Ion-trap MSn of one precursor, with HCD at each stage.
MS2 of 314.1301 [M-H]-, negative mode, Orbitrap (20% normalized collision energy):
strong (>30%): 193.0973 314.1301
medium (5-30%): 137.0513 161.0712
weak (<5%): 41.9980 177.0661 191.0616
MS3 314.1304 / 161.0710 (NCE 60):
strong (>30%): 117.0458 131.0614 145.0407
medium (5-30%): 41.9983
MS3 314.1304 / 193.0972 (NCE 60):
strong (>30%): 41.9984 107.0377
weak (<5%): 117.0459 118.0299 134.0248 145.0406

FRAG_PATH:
C17H17FN3O2-, minus C8H8FNO gives C9H9N2O-
C17H17FN3O2-, minus C7H4FN gives C10H13N2O2-
Best-fit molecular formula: C17H18FN3O2. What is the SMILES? COc1ccccc1NC(C)C(=O)NN=Cc1ccc(F)cc1.
